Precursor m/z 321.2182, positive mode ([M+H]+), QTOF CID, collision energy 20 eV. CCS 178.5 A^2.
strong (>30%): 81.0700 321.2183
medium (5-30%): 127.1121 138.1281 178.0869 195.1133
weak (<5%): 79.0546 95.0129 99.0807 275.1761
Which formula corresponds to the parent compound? C18H28N2O3. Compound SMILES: CCOC1CC(NC2CCN(C(=O)c3ccoc3)CC2)C1(C)C.
